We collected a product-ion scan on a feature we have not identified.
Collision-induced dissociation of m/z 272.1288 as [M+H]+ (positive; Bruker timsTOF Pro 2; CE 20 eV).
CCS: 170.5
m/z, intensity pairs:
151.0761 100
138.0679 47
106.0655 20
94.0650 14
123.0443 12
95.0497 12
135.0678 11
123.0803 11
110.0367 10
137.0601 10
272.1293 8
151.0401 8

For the [M+H]+ case the neutral comes to 272.1288 - 1.0073 = 271.1215 Da.
Got 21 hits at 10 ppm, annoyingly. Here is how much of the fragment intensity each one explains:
C13H18FNO4 -1.7 ppm, 100%
C16H17NO3 +2.5 ppm, 100%
C13H21NO3S -9.9 ppm, 100%
Result: C16H17NO3 (+2.5 ppm, RDBE 9). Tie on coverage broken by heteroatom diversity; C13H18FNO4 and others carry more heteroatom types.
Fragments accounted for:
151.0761 C9H11O2+, loss of C7H7NO
138.0679 C8H10O2+, loss of C8H8NO
135.0678 C8H9NO+, loss of C8H9O2
123.0443 C7H7O2+, loss of C9H11NO
106.0655 C7H8N+, loss of C9H10O3
95.0497 C6H7O+, loss of C10H11NO2
94.0650 C6H8N+, loss of C10H10O3
Substructure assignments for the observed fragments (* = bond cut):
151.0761 *COc1ccc(OCC)cc1
138.0679 *Oc1ccc(OCC)cc1
135.0678 *CC(=O)Nc1ccccc1
94.0650 *Nc1ccccc1
Structure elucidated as c1cc(OCC)ccc1OCC(=O)Nc1ccccc1; its formula is C16H17NO3.
